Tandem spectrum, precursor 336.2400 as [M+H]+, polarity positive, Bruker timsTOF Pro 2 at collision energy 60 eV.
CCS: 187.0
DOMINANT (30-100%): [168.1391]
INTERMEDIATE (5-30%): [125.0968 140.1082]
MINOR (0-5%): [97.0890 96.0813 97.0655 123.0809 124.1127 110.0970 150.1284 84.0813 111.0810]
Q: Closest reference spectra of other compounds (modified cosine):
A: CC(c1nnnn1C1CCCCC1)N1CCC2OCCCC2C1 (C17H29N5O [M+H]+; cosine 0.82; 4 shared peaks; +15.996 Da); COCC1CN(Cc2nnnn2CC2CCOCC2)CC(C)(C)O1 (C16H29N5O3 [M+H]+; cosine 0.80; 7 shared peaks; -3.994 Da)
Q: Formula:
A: C17H29N5O2
Q: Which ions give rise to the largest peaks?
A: 168.1391 C10H18NO+; 140.1082 C8H14NO+; 125.0968 C8H13O+; 124.1127 C8H14N+; 123.0809 C8H11O+; 97.0890 C6H11N+; 97.0655 C6H9O+; 96.0813 C6H10N+
Q: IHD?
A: 6
Q: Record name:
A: 8-({1-[(oxan-4-yl)methyl]-1H-1,2,3,4-tetrazol-5-yl}methyl)-1-oxa-8-azaspiro[5.5]undecane
Q: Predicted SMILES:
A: C1CCC2(CCCN(Cc3nnnn3CC3CCOCC3)C2)OC1
